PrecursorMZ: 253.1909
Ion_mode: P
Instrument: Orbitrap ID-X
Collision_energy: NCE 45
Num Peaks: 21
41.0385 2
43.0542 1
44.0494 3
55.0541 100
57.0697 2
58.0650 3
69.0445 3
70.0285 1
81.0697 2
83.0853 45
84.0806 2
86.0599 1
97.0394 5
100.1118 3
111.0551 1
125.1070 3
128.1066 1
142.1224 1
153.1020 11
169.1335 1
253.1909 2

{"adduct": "[M+H]+", "formula": "C14H24N2O2", "smiles": "C1(C2=NC(CC(C)C)CO2)=NC(CC(C)C)CO1", "name": "(4R,4'R)-4,4'-Diisobutyl-4,4',5,5'-tetrahydro-2,2'-bioxazole"}
